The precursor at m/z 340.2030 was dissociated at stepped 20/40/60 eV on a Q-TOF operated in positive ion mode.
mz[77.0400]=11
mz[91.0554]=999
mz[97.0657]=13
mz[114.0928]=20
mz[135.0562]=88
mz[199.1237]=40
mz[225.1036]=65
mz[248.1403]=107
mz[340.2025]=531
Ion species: [M+H]+
Formulas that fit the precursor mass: C20H25N3O2 (+3.1 ppm), C12H29N5O4S (+5.0 ppm), C13H30FN5S2 (+9.0 ppm); 27 CHNOPSFCl formulas within 10 ppm
Candidate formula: C20H25N3O2
MS2 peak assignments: 248.1403 C13H18N3O2+, 225.1036 C14H13N2O+, 135.0562 C7H7N2O+, 91.0554 C7H7+
What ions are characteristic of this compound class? 91.0554 = benzyl/tropylium
Unsaturation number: 10
Identify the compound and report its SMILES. O=C(c1cc(C2CC2)[nH]n1)N(Cc1ccccc1)CC1CCOCC1
